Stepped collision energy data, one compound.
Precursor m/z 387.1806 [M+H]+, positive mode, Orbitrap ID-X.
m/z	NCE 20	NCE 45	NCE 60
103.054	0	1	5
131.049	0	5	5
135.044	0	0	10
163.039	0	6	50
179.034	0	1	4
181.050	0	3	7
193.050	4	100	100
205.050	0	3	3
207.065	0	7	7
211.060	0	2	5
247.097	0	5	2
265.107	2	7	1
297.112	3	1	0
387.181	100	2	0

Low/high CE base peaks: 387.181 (C22H27O6+) / 193.050 (C10H9O4+).
Fragments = 193.050 C10H9O4+, 163.039 C9H7O3+, 135.044 C8H7O2+
Formula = C22H26O6
Class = Flavonoids / Flavans
Smiles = COc1cc(OC)c2c(c1CC(O)C(C)(C)O)OC(c1ccccc1)CC2=O
